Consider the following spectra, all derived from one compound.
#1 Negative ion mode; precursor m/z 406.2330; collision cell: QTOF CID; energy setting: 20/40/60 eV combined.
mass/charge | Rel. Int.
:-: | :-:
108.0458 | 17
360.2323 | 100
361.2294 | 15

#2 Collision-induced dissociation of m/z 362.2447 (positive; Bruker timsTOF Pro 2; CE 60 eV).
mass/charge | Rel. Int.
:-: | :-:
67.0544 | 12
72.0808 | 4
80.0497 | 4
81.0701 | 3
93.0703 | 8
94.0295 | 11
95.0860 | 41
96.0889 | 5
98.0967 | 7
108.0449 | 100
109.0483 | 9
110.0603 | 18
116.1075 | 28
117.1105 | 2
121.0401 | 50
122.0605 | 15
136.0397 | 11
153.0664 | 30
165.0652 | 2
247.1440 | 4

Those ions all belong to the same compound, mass 361.2348 from 406.2330 as [M+HCOO]-, 361.2374 from 362.2447 as [M+H]+.
formula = C20H31N3O3
fragments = from the [M+H]+ precursor, 153.0664 C7H9N2O2+, 121.0401 C6H5N2O+, 116.1075 C6H14NO+, 108.0449 C6H6NO+, 95.0860 C7H11+
smiles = Cn1c(C(=O)NCC2(N3CCOC(C)(C)C3)CCCCC2)cccc1=O
